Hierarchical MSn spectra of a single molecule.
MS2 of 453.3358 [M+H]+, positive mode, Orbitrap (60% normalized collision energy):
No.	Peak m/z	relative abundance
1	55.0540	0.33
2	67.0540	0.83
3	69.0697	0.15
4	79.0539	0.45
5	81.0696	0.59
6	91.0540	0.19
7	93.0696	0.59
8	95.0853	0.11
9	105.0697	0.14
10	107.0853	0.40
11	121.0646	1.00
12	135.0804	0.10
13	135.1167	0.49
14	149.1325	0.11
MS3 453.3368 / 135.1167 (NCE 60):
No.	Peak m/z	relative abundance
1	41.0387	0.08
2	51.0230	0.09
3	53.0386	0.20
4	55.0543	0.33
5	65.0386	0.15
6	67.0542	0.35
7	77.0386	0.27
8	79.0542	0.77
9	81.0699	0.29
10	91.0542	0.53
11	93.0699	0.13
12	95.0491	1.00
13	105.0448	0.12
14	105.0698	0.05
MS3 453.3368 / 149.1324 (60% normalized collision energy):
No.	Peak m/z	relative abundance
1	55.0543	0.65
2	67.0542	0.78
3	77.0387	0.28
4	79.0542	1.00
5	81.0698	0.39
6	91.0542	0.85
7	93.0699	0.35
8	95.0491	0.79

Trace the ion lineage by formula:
C30H45O3+, minus C20H30O3 gives C10H15+
C30H45O3+, minus C19H28O3 gives C11H17+
Q: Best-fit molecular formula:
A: C30H44O3
Q: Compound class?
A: Steroids and steroid derivatives / Steroid esters
Q: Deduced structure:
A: C=CCCCCCCCCC(=O)OC1CCC2C3CCC4=CC(=O)C=CC4(C)C3CCC12C
Q: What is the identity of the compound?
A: Boldenone undecylenate
